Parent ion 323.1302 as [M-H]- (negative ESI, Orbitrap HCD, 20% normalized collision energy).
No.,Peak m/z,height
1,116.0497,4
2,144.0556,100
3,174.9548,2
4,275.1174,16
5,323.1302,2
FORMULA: C18H17FN4O
GROUPS: amide; benzene ring; aryl fluoride
SMILES: O=C(NCCn1cc(-c2ccccc2)nn1)c1cccc(C)c1F
